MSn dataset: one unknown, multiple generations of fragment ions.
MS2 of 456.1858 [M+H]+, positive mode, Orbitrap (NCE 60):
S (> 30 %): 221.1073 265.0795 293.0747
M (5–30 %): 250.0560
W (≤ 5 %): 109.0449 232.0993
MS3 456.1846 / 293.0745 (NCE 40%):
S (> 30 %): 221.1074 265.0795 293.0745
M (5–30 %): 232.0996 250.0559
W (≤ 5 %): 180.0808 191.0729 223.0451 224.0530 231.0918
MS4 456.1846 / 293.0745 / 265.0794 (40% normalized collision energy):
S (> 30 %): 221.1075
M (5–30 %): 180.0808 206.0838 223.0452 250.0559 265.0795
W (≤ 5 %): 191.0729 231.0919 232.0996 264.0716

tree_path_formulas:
C26H26N5OS+, minus C9H13N3 gives C17H13N2OS+, minus CO gives C16H13N2S+
Which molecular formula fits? C26H25N5OS. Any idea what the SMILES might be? Cc1nn(-c2ccccc2)c2c1-c1sc(C(=O)N3CCN(c4ccccn4)CC3)cc1CC2. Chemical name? 1-{8-METHYL-6-PHENYL-4H,5H,6H-THIENO[2,3-E]INDAZOLE-2-CARBONYL}-4-(PYRIDIN-2-YL)PIPERAZINE.
